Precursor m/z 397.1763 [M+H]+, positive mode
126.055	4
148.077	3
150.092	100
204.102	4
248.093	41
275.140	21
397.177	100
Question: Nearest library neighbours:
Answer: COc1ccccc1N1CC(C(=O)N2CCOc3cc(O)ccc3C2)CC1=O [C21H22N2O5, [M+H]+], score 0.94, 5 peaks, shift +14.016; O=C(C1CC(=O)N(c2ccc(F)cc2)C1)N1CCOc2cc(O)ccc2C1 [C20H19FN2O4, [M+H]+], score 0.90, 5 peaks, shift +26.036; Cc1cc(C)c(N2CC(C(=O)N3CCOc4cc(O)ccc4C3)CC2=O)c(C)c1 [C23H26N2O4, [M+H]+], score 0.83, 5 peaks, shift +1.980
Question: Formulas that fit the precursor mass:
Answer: C22H24N2O5 (+1.3 ppm), C20H29O6P (-2.9 ppm), C17H30FO7P (-5.8 ppm), C21H25N4O2P (-6.3 ppm); 115 CHNOPSFCl formulas within 10 ppm
Question: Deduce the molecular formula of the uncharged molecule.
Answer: C22H24N2O5
Question: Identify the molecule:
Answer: 1-(2-ethoxyphenyl)-4-(8-hydroxy-2,3,4,5-tetrahydro-1,4-benzoxazepine-4-carbonyl)pyrrolidin-2-one
Question: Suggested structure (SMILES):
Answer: CCOc1ccccc1N1CC(C(=O)N2CCOc3cc(O)ccc3C2)CC1=O
Question: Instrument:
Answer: Bruker timsTOF Pro 2
Question: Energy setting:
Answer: 20 eV
Question: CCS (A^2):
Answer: 189.6
